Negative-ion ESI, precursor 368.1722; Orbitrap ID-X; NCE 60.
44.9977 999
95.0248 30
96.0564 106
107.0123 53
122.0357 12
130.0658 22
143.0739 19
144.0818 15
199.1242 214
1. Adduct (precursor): [M+HCOO]-
2. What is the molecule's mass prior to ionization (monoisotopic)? 323.1746
3. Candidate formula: C18H21N5O
4. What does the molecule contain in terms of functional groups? urea, benzene ring, piperidine, pyrazole
5. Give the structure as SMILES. c1(NC(=O)N2CCC3(CC2)C(C)=Nc2ccccc23)cnn(C)c1
